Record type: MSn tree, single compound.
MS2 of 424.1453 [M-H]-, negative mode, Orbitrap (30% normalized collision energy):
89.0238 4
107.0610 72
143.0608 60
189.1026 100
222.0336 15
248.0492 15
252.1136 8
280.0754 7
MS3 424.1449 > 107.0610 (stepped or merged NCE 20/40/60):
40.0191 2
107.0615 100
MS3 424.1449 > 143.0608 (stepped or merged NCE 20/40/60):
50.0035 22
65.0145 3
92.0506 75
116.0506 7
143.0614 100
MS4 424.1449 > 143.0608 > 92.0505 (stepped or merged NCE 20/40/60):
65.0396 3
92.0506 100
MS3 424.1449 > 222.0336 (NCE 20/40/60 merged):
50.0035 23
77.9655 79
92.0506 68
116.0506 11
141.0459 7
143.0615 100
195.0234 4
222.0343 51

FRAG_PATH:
C21H22N5O3S- -(C15H15N3O3S)-> C6H7N2-
C21H22N5O3S- -(C12H14N2O)-> C9H8N3O2S-
Question: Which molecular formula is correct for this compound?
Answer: C21H23N5O3S
Question: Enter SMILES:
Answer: Cc1ccc(NC(=O)C2CCCN(S(=O)(=O)c3cnn(-c4ccccc4)c3)C2)nc1
